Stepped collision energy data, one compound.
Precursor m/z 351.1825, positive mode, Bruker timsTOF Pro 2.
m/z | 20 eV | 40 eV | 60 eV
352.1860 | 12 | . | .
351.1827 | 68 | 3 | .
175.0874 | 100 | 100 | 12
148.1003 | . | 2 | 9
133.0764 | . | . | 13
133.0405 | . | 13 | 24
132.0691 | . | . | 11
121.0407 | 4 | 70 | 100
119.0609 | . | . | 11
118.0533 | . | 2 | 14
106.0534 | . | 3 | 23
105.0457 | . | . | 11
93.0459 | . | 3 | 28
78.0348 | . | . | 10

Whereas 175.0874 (C10H11N2O+) is the most intense fragment under gentle conditions, 121.0407 (C6H5N2O+) prevails under harsh ones.
{"adduct": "[M+H]+", "fragments": "175.0874 C10H11N2O+, 133.0764 C8H9N2+, 133.0405 C7H5N2O+, 132.0691 C8H8N2+, 121.0407 C6H5N2O+, 119.0609 C7H7N2+, 118.0533 C7H6N2+, 106.0534 C6H6N2+", "formula": "C20H22N4O2", "name": "6-[(cyclopropylmethyl)amino]-N-[2-(2-oxo-2,3-dihydro-1H-indol-3-yl)ethyl]pyridine-3-carboxamide", "smiles": "O=C(NCCC1C(=O)Nc2ccccc21)c1ccc(NCC2CC2)nc1"}
